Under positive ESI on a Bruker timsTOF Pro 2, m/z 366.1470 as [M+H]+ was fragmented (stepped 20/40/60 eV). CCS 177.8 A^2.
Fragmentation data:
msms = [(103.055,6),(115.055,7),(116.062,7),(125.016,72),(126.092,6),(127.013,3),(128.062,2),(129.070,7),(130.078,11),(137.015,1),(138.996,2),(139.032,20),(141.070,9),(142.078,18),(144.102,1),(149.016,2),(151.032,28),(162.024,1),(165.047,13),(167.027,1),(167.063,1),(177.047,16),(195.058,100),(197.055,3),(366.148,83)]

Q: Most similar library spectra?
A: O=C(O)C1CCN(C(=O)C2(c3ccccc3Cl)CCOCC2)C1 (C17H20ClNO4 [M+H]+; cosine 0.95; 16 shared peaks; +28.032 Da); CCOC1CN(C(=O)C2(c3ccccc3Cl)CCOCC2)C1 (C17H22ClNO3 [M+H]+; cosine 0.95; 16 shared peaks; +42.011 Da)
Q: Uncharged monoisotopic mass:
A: 365.1394
Q: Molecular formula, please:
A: C19H24ClNO4
Q: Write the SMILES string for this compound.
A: O=C(O)C1CCC(NC(=O)C2(c3ccccc3Cl)CCOCC2)CC1
Q: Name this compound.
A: 4-[4-(2-chlorophenyl)oxane-4-amido]cyclohexane-1-carboxylic acid
